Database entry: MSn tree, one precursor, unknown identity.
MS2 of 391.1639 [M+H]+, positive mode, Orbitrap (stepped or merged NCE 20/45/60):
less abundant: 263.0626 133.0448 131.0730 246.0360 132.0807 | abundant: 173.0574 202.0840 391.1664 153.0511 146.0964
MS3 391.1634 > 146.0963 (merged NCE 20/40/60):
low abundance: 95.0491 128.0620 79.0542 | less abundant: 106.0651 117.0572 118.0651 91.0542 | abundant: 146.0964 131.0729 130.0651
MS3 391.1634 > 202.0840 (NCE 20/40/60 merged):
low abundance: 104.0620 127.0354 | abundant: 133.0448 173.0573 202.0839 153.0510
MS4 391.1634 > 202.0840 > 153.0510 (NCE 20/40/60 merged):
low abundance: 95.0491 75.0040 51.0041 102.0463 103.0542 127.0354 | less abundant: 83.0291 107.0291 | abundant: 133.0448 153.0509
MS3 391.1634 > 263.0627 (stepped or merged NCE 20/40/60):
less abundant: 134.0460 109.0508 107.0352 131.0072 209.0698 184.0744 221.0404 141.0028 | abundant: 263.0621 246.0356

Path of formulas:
C21H22F3N2O2+ -(C11H10F3NO2)-> C10H12N+
C21H22F3N2O2+ -(C11H11NO2)-> C10H11F3N+ -(CH4FN)-> C9H7F2+
C21H22F3N2O2+ -(C8H13F)-> C13H9F2N2O2+
{"formula": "C21H21F3N2O2", "smiles": "O=C1Nc2ccccc2C2(CCN(CCc3ccc(C(F)(F)F)cc3)CC2)O1"}
